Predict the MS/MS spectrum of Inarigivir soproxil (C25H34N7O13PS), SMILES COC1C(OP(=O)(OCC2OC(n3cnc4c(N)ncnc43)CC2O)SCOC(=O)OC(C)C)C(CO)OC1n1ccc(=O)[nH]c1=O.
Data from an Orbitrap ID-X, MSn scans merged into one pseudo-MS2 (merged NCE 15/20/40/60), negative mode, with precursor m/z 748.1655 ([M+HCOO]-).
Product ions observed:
134.047 999
78.959 685
312.049 533
107.036 277
552.124 272
111.020 215
134.985 89
92.025 76
319.032 68
176.995 65
96.969 54
509.118 47
65.014 46
41.998 41
149.001 22
